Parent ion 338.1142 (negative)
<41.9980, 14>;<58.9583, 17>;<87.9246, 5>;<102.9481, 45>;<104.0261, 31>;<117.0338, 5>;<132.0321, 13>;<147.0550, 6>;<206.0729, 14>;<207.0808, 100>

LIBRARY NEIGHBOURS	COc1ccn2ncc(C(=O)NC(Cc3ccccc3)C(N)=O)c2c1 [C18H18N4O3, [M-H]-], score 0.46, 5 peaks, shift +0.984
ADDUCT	[M-H]-
FORMULA	C18H17N3O4
PRECURSOR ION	C18H16N3O4-
RDBE	12
SMILES	COc1ccc(C(CC2OC(=O)c3ccccc32)=NNC(N)=O)cc1
INSTRUMENT	Orbitrap ID-X
COLLISION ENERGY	NCE 60
